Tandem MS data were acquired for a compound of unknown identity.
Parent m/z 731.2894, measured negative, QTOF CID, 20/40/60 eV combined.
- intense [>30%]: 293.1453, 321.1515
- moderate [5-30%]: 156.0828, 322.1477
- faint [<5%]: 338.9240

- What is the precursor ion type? [2M-H]-
- Fragment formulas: 321.1515 C19H18FN4-
- Annotation, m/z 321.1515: C19H18FN4-
- Suggest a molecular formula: C20H19FN4O2
- Calculate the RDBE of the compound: 13
- Compound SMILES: Cc1c(C(=O)O)nnn1-c1cccc2c1CCN(Cc1ccccc1F)C2
- What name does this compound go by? 1-{2-[(2-fluorophenyl)methyl]-1,2,3,4-tetrahydroisoquinolin-5-yl}-5-methyl-1H-1,2,3-triazole-4-carboxylic acid
